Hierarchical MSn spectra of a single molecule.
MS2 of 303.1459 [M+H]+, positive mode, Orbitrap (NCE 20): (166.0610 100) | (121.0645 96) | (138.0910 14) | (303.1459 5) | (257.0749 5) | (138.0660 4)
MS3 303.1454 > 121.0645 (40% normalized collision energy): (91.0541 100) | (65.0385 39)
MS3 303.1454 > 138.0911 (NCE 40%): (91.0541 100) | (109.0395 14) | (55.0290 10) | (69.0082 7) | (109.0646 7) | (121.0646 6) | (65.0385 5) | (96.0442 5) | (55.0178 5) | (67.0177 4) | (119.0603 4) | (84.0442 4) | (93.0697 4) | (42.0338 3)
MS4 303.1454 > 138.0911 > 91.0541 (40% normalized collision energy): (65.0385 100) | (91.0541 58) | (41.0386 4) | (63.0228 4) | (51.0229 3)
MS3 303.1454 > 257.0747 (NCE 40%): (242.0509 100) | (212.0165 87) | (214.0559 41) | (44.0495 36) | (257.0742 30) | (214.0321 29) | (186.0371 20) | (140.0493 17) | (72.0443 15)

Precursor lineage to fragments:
C15H19N4O3+ -(C7H10N4O2)-> C8H9O+
C15H19N4O3+ -(C7H7N3O2)-> C8H12NO+ -(CH5NO)-> C7H7+
{"formula": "C15H18N4O3", "smiles": "COc1ccccc1CNC(=O)Cn1c(N)nc(C)cc1=O", "name": "2-(2-AMINO-4-METHYL-6-OXO-1,6-DIHYDROPYRIMIDIN-1-YL)-N-[(2-METHOXYPHENYL)METHYL]ACETAMIDE"}
